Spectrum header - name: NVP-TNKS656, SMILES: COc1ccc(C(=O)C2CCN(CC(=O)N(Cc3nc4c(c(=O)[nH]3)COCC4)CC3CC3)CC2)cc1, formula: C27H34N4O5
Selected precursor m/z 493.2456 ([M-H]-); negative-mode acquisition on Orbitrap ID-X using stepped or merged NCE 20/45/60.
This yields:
**high [>30%]** 204.1136 / 234.1238 / 493.2434
